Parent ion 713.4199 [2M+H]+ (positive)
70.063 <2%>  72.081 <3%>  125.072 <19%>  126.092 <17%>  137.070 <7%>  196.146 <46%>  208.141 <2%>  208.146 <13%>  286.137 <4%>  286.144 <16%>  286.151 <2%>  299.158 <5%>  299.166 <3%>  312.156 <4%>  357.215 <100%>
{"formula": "C17H24N8O", "smiles": "C(C)N1CCOC(CNc2ncnc3c2cnn3C)C1c1cncn1C", "instrument": "Bruker timsTOF Pro 2", "collision_energy": "20/40/60 eV combined", "ccs": "255.3"}
